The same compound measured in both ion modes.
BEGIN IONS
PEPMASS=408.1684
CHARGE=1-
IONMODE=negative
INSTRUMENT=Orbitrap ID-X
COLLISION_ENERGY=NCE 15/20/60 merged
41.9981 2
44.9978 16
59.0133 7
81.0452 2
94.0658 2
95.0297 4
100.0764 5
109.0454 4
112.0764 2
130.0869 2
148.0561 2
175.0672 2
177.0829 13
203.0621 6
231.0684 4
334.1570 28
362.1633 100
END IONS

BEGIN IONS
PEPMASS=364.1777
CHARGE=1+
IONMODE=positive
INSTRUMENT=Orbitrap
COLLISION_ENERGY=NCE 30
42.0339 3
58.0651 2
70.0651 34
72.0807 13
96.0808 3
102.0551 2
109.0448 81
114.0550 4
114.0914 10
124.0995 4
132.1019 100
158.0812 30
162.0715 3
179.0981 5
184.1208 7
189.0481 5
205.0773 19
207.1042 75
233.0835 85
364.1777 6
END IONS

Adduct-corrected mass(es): 363.1702 from 408.1684 as [M+HCOO]-, 363.1704 from 364.1777 as [M+H]+.
FORMULA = C17H22FN5O3
FRAGMENTS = from the [M+H]+ precursor, 233.0835 C11H10FN4O+; 207.1042 C10H12FN4+; 132.1019 C6H14NO2+; 109.0448 C7H6F+; 70.0651 C4H8N+
SMILES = Cc1c(NC(=O)N2CC(C)OC(CO)C2)nnn1Cc1cccc(F)c1
